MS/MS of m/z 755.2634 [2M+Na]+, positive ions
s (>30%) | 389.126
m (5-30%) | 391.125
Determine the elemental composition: C16H22N4O4S. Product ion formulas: 389.126 C16H22N4NaO4S+. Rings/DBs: 8. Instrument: Bruker timsTOF Pro 2. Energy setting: 40 eV. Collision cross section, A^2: 266.6.
